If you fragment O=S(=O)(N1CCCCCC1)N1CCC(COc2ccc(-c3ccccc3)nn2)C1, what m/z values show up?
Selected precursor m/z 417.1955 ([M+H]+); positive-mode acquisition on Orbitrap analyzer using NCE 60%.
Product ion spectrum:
strong (>30%): 98.0960 [C6H12N+] 84.0804 [C5H10N+] 162.0582 [C6H12NO2S+] 82.0648 [C5H8N+] 79.0208
medium (5-30%): 70.0648 [C4H8N+] 191.0848 [C7H15N2O2S+] 55.0539 [C4H7+] 44.0493 [C2H6N+] 69.0695 [C5H9+] 173.0709 [C10H9N2O+] 97.0103 96.0803 [C6H10N+] 56.0492 [C3H6N+] 42.0336 [C2H4N+] 216.0480 148.0424 [C5H10NO2S+] 99.0259 245.1322 108.0440
